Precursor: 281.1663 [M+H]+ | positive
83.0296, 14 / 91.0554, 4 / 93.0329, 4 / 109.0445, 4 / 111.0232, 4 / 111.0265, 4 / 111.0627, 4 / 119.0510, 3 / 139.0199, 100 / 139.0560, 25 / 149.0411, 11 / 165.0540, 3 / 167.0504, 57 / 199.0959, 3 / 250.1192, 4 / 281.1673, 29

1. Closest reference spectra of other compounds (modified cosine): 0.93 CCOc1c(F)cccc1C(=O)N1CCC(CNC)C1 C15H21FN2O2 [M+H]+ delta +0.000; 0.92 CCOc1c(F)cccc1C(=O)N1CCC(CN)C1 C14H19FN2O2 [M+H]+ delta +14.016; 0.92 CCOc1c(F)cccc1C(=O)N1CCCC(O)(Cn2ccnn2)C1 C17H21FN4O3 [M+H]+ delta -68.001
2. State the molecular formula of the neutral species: C15H21FN2O2
3. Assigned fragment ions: 167.0504 C9H8FO2+; 149.0411 C9H6FO+; 139.0560 C8H8FO+; 139.0199 C7H4FO2+; 111.0265 C6H4FO+; 109.0445 C7H6F+; 93.0329 C6H5O+; 83.0296 C5H4F+
4. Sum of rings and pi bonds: 6
5. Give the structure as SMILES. CCOc1c(F)cccc1C(=O)N1CCC(NC)CC1
6. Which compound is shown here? 1-(2-ethoxy-3-fluorobenzoyl)-N-methylpiperidin-4-amine
7. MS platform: Bruker timsTOF Pro 2
8. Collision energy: 20/40/60 eV combined
9. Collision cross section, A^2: 160.0
